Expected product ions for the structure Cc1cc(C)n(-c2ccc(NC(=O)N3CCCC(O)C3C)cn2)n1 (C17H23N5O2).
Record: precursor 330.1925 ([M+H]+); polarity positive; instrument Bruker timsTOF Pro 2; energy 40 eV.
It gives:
<mass>171.0560 172.0636 174.0672 215.0934</mass>
<rel>2 9 6 100</rel>
<ion>"C10H7N2O+" "" "C9H8N3O+" "C11H11N4O+"</ion>
